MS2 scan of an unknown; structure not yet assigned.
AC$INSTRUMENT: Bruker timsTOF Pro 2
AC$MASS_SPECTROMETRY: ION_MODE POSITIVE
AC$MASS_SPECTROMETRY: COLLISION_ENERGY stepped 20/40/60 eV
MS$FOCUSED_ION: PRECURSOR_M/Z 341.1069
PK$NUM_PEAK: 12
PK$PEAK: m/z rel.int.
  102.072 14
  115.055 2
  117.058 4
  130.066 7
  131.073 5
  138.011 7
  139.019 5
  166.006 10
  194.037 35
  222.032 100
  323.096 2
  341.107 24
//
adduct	[M+H]+
neutral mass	340.0990
precursor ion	C16H19ClFN2O3+
fragments	131.073 C9H9N+; 130.066 C6H9FNO+; 117.058 C5H8FNO+; 102.072 C5H9FN+
formula	C16H18ClFN2O3
smiles	c1c(N2CCCC2=O)ccc(Cl)c1C(=O)N1CC(F)CC1CO
